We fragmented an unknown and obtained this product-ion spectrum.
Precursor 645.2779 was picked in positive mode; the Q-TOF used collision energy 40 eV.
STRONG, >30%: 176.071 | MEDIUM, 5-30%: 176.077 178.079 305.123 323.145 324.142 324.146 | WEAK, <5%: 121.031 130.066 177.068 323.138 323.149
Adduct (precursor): [2M+H]+. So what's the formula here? C16H22N2O3S. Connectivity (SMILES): CC(=O)N(C)c1ccc(C(=O)N2CC(C)S(=O)C(C)C2)cc1.
